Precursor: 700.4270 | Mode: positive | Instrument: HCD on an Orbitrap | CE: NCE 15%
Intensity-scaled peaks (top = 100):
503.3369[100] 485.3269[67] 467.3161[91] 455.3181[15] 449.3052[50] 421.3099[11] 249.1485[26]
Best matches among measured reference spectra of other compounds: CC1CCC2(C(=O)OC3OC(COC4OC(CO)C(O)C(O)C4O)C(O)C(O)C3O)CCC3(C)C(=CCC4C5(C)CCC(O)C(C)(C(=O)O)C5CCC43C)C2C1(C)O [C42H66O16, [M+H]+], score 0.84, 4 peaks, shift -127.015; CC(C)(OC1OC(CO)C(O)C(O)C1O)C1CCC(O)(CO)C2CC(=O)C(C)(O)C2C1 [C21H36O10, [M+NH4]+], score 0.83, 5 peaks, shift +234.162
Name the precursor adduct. [M+NH4]+
Monoisotopic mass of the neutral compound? 682.3928
Neutral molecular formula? C36H58O12
Class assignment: Triterpenoids
Biosynthetic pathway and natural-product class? Terpenoids > Triterpenoids
Write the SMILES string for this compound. CC1(C)CCC2(C(=O)OC3OC(CO)C(O)C(O)C3O)CCC3(C)C(=CCC4C5(C)CC(O)C(O)C(C)(CO)C5C(O)CC43C)C2C1O
Which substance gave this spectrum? Combreglucoside
Documented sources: Combretum quadrangulare, Combretum nigricans
